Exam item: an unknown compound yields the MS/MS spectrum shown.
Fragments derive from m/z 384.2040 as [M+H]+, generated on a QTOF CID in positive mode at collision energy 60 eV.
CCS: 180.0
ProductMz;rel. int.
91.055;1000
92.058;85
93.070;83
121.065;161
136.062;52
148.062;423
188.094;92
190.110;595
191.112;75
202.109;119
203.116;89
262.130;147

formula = C20H25N5O3
groups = alcohol, methoxy, aniline nitrogen, benzene ring, pyrrolidine, imidazole, pyrimidine
name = 1-[(2-methoxyphenyl)methoxy]-3-[6-(pyrrolidin-1-yl)-9H-purin-9-yl]propan-2-ol
smiles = COc1ccccc1COCC(O)Cn1cnc2c(N3CCCC3)ncnc21
